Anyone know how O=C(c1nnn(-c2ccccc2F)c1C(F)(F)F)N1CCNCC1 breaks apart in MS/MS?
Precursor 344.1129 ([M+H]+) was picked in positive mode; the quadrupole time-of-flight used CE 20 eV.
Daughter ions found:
344.114 / 100 (C14H14F4N5O+), 230.023 / 78,
232.039 / 35, 213.064 / 12,
85.077 / 9 (C4H9N2+), 212.033 / 8,
113.072 / 7 (C5H9N2O+), 87.093 / 6 (C4H11N2+),
268.106 / 4, 228.094 / 3,
193.058 / 3, 301.071 / 3 (C12H9F4N4O+)
CCS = 177.3
